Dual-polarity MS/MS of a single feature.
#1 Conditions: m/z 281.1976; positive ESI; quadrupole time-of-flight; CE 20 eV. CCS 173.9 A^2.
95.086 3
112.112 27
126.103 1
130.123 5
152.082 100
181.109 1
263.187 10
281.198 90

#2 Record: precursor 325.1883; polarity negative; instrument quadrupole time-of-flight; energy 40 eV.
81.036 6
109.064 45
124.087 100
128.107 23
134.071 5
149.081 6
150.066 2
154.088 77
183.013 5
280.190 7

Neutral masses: 280.1903 from 281.1976 as [M+H]+; 280.1901 from 325.1883 as [M+HCOO]-.
{"formula": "C14H24N4O2", "fragments": "from the [M+H]+ precursor, 263.187 C14H23N4O+; 152.082 C7H10N3O+; 130.123 C7H16NO+; 112.112 C7H14N+; 95.086 C7H11+", "smiles": "CCc1nn(C)cc1NC(=O)NCC1(O)CCCCC1"}
